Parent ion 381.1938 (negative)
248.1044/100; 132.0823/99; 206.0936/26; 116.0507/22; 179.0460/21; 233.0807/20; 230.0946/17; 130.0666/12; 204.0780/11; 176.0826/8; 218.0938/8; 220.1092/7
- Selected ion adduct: [M-H]-
- Which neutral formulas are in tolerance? C21H26N4O3 (+1.5 ppm), C16H24F2N8O (-7.9 ppm), C21H31FO3S (+8.6 ppm), C13H27FN6O6 (+9.1 ppm); 61 CHNOPSFCl formulas within 10 ppm
- What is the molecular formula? C21H26N4O3
- Assigned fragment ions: 248.1044 C12H14N3O3-; 206.0936 C10H12N3O2-; 132.0823 C9H10N-
- Any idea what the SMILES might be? N1(c2nc(C)c(CCC(=O)N3c4ccccc4CC3C)c(=O)[nH]2)CCOCC1
- Instrument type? Bruker timsTOF Pro 2
- Energy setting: 40 eV
- Collision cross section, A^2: 196.6
